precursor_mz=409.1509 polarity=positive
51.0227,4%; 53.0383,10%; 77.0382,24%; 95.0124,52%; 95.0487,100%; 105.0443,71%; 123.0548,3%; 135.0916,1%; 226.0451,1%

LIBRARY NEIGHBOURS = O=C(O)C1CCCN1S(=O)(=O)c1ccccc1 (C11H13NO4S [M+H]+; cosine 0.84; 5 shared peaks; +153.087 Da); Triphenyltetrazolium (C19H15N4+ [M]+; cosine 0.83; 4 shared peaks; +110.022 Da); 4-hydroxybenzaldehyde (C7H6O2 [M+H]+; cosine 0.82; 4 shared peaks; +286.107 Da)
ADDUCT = [M+H]+
CANDIDATE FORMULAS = C21H20N4O5 (+0.6 ppm), C13H30ClFN4O3S2 (+1.1 ppm), C11H18F2N10O5 (+1.6 ppm), C19H25N2O6P (-3.4 ppm); 85 CHNOPSFCl formulas within 5 ppm
FORMULA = C21H20N4O5
PRECURSOR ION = C21H21N4O5+
DIAGNOSTIC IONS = 77.0382 = phenyl
GROUPS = amide; methoxy; benzene ring; piperazine; furan
SMILES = COc1cc(=O)n(-c2ccccc2)nc1C(=O)N1CCN(C(=O)c2ccco2)CC1
INSTRUMENT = Orbitrap ID-X
COLLISION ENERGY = 60% (normalized)
